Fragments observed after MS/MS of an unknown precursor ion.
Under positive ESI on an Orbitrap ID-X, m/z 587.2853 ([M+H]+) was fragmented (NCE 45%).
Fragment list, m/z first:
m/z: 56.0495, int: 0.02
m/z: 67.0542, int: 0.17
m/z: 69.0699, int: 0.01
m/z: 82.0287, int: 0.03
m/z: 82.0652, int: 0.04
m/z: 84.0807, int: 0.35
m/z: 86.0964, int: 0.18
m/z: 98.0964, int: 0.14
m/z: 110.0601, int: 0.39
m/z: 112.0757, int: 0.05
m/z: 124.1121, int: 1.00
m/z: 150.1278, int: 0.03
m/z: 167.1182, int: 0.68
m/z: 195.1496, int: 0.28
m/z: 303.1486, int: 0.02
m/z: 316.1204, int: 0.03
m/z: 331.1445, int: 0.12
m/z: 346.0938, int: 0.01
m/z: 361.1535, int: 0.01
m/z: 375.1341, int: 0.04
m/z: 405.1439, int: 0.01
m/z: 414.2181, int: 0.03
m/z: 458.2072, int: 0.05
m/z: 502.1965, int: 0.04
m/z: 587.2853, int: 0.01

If [M+H]+ is correct, the neutral compound is 587.2853 - 1.0073 = 586.2780 Da.
At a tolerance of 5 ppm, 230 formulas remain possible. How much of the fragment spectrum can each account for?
C27H39N8O5P -0.1 ppm, 100%
C26H35FN10O5 +0.7 ppm, 100%
C33H38N4O6 -1.9 ppm, 100%
Equal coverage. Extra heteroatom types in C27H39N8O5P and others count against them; C33H38N4O6 stands (-1.9 ppm, RDBE 17).
Main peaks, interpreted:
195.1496 C11H19N2O+, loss of C22H20N2O5
167.1182 C9H15N2O+, loss of C24H24N2O5
124.1121 C8H14N+, loss of C25H25N3O6
110.0601 C6H8NO+, loss of C27H31N3O5
86.0964 C5H12N+, loss of C28H27N3O6
84.0807 C5H10N+, loss of C28H29N3O6; tetrahydropyridinium (piperidine type)
67.0542 C5H7+, loss of C28H32N4O6
Fragment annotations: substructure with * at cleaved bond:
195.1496 *C(=O)N1CCC(N2CCCCC2)CC1
110.0601 *C(=O)N1CCC(*)CC1
86.0964 *N1CCCCC1
84.0807 *N1CCCCC1
Literature-reported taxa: Taiwanofungus camphoratus, Glycyrrhiza glabra
Solution: irinotecan (C33H38N4O6), SMILES CCc1c2c(nc3ccc(OC(=O)N4CCC(N5CCCCC5)CC4)cc13)-c1cc3c(c(=O)n1C2)COC(=O)C3(O)CC.
